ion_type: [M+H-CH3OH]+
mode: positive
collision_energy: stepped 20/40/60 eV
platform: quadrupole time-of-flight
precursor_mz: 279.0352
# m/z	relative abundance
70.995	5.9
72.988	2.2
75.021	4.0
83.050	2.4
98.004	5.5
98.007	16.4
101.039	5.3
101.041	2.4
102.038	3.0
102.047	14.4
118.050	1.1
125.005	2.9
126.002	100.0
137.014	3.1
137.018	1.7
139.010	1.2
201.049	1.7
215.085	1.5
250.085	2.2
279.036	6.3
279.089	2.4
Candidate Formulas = C14H15ClN2O2S (-0.4 ppm), C14H14O6S (+9.8 ppm), C16H13ClF2O2 (-9.9 ppm); 81 CHNOPSFCl formulas within 10 ppm
Formula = C14H15ClN2O2S
Precursor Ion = C13H12ClN2OS+
Fragments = 126.002 C5H4NOS+, 102.047 C8H6+, 101.039 C8H5+, 98.007 C4H4NS+, 75.021 C6H3+
Rdbe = 8
Smiles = COCC(NC(=O)c1scnc1C)c1ccc(Cl)cc1
